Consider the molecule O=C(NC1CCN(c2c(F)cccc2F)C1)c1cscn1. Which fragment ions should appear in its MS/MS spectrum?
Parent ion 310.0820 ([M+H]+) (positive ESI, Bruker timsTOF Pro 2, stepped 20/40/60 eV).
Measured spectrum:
<mzs>95.030 111.986 120.025 140.032 142.047 148.032 182.079 310.083</mzs>
<intensities>7 33 17 69 33 7 62 100</intensities>
<annotation>"" "C4H2NOS+" "" "C7H4F2N+" "C7H6F2N+" "" "C10H10F2N+" "C14H14F2N3OS+"</annotation>
